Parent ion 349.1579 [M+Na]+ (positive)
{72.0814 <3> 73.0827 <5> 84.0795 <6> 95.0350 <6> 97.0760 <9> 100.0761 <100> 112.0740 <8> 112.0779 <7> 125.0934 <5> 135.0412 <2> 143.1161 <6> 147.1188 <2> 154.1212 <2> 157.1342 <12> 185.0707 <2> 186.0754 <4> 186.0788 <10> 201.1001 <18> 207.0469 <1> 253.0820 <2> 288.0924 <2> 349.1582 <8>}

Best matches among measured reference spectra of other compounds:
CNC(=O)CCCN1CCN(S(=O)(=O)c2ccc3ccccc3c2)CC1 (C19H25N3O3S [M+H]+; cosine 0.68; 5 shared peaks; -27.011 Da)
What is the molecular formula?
C16H26N2O3S
Which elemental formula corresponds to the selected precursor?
C16H26N2NaO3S+
Give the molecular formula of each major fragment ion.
157.1342 C8H17N2O+, 112.0779 C6H10NO+, 100.0761 C5H10NO+, 97.0760 C5H9N2+, 95.0350 C3H6NNaO+
Identify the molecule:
2-{[2-(2,5-dimethylbenzenesulfonyl)ethyl](ethyl)amino}-N-ethylacetamide
In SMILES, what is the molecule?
CCNC(=O)CN(CC)CCS(=O)(=O)c1cc(C)ccc1C
MS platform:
Bruker timsTOF Pro 2
Which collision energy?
40 eV
CCS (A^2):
260.6
